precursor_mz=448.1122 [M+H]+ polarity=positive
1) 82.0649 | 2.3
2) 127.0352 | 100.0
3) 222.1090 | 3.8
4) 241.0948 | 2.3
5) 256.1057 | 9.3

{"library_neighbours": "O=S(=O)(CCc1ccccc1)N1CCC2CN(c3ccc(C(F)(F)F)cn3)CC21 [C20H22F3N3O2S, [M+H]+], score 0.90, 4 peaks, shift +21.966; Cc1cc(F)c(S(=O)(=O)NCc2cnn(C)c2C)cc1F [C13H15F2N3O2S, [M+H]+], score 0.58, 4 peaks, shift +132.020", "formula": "C19H18F5N3O2S", "fragments": "256.1057 C12H13F3N3+; 127.0352 C7H5F2+", "groups": "sulfonamide, benzene ring, pyridine, pyrrolidine, trifluoromethyl, aryl fluoride", "smiles": "O=S(=O)(Cc1cc(F)ccc1F)N1CCC2CN(c3ccc(C(F)(F)F)cn3)CC21", "name": "2-{1-[(2,5-difluorophenyl)methanesulfonyl]-octahydropyrrolo[2,3-c]pyrrol-5-yl}-5-(trifluoromethyl)pyridine", "instrument": "Orbitrap ID-X", "collision_energy": "45% (normalized)"}
